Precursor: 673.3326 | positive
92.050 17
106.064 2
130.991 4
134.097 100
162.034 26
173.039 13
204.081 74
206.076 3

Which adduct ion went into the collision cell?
[2M+H]+
What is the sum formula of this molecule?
C16H24N4O2S
What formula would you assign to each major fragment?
134.097 C9H12N+; 130.991 C3H3N2O2S+; 92.050 C6H6N+
Please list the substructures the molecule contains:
sulfonamide, pyridine, imidazole
Putative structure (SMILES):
CC(C)C(c1cccnc1)N(C)S(=O)(=O)c1cn(C(C)C)cn1
MS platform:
Bruker timsTOF Pro 2
CE:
60 eV
Collision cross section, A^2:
253.4
